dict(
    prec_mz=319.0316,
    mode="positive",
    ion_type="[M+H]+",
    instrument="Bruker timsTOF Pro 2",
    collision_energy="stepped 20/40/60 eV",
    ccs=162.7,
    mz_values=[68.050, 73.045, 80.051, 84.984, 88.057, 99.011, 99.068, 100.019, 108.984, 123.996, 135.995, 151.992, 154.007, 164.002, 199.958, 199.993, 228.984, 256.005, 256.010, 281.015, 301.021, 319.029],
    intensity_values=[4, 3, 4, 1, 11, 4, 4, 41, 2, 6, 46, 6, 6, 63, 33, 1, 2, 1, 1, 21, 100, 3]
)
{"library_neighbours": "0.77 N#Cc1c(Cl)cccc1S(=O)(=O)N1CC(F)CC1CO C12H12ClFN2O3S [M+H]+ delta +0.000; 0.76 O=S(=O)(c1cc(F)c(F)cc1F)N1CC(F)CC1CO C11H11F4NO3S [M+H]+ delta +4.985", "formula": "C12H12ClFN2O3S", "neutral_losses": "H2O (water) to 301.021", "smiles": "N#Cc1ccc(S(=O)(=O)N2CC(F)CC2CO)c(Cl)c1"}
